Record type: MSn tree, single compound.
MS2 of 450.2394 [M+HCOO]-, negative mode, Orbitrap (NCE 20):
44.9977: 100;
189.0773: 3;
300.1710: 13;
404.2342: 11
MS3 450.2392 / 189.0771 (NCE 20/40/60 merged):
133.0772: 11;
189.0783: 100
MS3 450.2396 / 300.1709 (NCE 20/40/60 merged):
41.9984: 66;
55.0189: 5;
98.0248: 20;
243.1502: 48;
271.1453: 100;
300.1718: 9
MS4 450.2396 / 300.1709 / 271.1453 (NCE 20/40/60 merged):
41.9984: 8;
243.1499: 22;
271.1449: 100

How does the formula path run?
C26H32N3O4-, minus C9H10O2 gives C17H22N3O2-, minus CH3N gives C16H19N2O2-
formula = C25H31N3O2
smiles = O=C(NC1CCN(Cc2ccccc2)CC1)C1CC(=O)N(CCc2ccccc2)C1
name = N-(1-BENZYLPIPERIDIN-4-YL)-5-OXO-1-(2-PHENYLETHYL)PYRROLIDINE-3-CARBOXAMIDE
